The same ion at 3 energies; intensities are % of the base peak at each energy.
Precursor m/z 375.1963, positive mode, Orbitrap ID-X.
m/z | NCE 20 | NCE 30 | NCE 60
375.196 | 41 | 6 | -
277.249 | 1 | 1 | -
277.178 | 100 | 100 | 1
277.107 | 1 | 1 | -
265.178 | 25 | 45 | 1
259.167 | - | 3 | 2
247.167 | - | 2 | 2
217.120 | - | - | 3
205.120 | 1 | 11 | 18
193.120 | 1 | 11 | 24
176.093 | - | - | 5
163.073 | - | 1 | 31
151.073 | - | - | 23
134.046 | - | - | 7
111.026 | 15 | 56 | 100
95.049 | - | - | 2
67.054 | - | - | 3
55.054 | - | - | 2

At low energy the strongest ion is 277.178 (C13H21N6O+), but at high energy 111.026 (C6H7S+) outgrows it.
- Fragmented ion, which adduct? [M+H]+
- List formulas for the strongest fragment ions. 277.178 C13H21N6O+; 265.178 C12H21N6O+; 205.120 C9H13N6+; 193.120 C8H13N6+; 111.026 C6H7S+
- Molecular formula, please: C18H26N6OS
- Compound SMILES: CCCn1cnc2c(NCc3ccc(C)s3)nc(NC(CC)CO)nc21
- Title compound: GV-58
